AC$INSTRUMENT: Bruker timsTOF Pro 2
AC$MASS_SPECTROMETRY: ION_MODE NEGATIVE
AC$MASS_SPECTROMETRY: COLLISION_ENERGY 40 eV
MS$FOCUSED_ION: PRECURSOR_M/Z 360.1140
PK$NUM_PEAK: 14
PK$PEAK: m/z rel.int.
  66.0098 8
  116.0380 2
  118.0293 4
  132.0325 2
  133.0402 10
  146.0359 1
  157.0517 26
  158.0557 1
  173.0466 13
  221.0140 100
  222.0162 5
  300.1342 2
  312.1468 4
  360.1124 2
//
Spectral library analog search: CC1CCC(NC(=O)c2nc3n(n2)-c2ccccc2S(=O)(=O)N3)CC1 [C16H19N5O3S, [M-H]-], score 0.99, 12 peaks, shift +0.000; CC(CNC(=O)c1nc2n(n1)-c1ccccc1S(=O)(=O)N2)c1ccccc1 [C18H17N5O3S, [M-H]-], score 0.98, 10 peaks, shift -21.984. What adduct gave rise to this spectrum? [M-H]-. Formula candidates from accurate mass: C12H22ClF2N3O5 (-0.9 ppm), C16H19N5O3S (+1.2 ppm), C13H18ClF2N7O (-4.6 ppm), C16H22ClF2N3S (+6.0 ppm); 87 CHNOPSFCl formulas within 10 ppm. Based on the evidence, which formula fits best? C16H19N5O3S. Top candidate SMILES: O=C(NC1CCCCCC1)c1nc2n(n1)-c1ccccc1S(=O)(=O)N2.
